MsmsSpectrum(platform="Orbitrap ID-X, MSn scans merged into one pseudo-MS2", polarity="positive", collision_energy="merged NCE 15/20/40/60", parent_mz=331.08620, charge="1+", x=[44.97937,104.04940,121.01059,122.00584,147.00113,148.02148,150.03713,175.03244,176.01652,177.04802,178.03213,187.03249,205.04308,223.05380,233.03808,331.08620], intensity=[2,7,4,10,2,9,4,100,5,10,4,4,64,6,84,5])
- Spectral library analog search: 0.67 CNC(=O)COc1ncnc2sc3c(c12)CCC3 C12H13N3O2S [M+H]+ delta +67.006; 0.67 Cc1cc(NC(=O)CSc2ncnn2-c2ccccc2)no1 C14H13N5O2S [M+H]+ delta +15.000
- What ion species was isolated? [M+H]+
- Exact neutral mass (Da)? 330.0787
- Formulas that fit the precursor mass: C15H14N4O3S (+0.8 ppm), C10H17F2N2O6P (-0.9 ppm), C12H21ClFO5P (-3.0 ppm), C16H7FN8 (+3.5 ppm), C13H21Cl2FO4 (-3.5 ppm); 42 CHNOPSFCl formulas within 5 ppm
- what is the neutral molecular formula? C15H14N4O3S
- MS2 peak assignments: 233.03808 C11H9N2O2S+; 205.04308 C10H9N2OS+; 175.03244 C9H7N2S+
- Molecular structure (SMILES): Cc1cc(NC(=O)Cn2cnc3sc4c(c3c2=O)CCC4)no1
